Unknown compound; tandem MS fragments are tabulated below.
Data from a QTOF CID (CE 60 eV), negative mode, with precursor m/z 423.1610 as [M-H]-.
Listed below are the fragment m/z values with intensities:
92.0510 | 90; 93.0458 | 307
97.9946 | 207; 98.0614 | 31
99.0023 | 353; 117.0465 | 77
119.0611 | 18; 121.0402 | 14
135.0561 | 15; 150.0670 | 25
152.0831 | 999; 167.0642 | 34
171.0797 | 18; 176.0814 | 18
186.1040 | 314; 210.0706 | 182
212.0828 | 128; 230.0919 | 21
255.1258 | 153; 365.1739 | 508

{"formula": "C21H24N6O2S", "groups": "amide, pyridine, piperidine, pyrazole, thiazole", "smiles": "CC(C)c1c(C(=O)N2CCCC(C(=O)Nc3nccs3)C2)cnn1-c1ccccn1"}
